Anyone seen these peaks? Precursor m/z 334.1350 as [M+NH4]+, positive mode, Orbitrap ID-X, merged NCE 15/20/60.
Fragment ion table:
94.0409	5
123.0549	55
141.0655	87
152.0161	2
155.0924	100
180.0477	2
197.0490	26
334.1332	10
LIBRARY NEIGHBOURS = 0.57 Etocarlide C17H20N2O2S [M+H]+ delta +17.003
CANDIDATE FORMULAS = C14H21ClN2O2S (-0.2 ppm), C12H15ClF2N6 (-1.0 ppm), C9H18F2N4O4S (-1.6 ppm), C11H16N4O7 (-2.3 ppm), C7H21ClN8S2 (-2.3 ppm); 31 CHNOPSFCl formulas within 5 ppm
FORMULA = C14H21ClN2O2S
